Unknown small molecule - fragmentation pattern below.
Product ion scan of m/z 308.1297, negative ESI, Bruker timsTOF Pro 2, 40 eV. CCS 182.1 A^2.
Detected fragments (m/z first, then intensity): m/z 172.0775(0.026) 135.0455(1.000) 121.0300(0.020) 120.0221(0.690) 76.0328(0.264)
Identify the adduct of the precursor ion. [M-H]-. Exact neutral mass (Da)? 309.1365. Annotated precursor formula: C19H18NO3-. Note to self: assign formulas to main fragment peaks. 135.0455 C8H7O2-, 120.0221 C7H4O2-, 76.0328 C6H4-. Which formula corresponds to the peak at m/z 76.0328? C6H4-. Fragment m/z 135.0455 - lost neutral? C11H11NO. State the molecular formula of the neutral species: C19H19NO3. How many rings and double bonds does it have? 11. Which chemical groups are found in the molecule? ester, amide, methoxy, benzene ring. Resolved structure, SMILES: COC(=O)c1ccc(C(=O)NC(c2ccccc2)C2CC2)cc1.
